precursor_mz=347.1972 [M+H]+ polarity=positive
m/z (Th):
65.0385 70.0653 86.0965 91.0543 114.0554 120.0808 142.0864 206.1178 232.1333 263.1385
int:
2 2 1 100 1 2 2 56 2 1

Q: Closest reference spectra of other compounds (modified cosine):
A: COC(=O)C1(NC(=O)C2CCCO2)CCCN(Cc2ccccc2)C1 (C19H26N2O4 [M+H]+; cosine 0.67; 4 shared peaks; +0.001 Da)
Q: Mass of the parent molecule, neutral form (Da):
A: 346.1893
Q: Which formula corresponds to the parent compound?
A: C19H26N2O4
Q: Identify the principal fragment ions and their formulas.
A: 206.1178 C12H16NO2+; 91.0543 C7H7+
Q: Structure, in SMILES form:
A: CCC(C)C(=O)NCC(=O)N1CCCC1C(=O)OCc1ccccc1
Q: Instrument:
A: Bruker timsTOF Pro 2
Q: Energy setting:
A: stepped 20/40/60 eV
Q: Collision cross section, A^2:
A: 176.9
